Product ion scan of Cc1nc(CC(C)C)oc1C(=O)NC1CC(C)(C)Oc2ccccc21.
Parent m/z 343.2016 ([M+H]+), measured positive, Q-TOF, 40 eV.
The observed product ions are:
strong (>30%): 183.113
medium (5-30%): 140.059 140.107 141.066
weak (<5%): 98.060 124.040 161.097 166.087
